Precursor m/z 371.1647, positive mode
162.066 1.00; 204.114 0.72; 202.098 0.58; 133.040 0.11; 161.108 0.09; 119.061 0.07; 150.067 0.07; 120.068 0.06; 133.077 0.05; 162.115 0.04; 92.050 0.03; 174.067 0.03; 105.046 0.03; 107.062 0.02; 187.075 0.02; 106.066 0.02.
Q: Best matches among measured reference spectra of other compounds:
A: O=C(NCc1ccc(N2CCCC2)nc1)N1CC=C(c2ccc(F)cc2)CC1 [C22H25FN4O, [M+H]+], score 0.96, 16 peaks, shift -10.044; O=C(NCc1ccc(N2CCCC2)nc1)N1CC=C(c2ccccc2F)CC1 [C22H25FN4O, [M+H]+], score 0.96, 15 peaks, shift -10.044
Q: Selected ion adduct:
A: [M+H]+
Q: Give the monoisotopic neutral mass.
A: 370.1560
Q: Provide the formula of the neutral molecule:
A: C20H23ClN4O
Q: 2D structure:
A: O=C(NCc1ccc(N2CCCC2)nc1)N1CCc2c(Cl)cccc2C1
Q: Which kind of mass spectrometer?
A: Bruker timsTOF Pro 2
Q: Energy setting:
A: 60 eV
